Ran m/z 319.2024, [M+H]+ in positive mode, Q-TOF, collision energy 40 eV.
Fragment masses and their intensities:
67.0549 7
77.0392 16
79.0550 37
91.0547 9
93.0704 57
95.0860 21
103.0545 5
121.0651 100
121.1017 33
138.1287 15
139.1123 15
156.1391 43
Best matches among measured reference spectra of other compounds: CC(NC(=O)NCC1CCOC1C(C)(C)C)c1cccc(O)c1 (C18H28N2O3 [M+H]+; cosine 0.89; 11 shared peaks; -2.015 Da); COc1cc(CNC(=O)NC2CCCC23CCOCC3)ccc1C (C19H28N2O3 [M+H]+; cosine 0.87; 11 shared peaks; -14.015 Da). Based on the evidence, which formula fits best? C18H26N2O3. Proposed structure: C1CCC2(CC1)OCCC2NC(=O)NC(C)c1cccc(O)c1.
